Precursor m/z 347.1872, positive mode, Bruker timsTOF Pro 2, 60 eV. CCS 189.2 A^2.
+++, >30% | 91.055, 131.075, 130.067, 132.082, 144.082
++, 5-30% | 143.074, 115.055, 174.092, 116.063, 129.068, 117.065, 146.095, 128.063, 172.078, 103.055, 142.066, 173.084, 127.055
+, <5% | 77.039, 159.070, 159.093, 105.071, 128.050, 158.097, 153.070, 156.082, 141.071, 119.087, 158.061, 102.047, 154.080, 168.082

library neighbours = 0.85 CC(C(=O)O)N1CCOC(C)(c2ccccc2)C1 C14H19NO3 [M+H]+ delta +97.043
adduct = [M+H]+
neutral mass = 346.1794
formula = C21H22N4O
fragments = 144.082 C10H10N+, 132.082 C9H10N+, 131.075 C9H9N+, 130.067 C9H8N+, 91.055 C7H7+
diagnostic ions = 91.055 = benzyl/tropylium
name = 1-methyl-2-[5-methyl-1-(3-methylphenyl)-1H-1,2,3-triazole-4-carbonyl]-1,2,3,4-tetrahydroisoquinoline
smiles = Cc1cccc(-n2nnc(C(=O)N3CCc4ccccc4C3C)c2C)c1
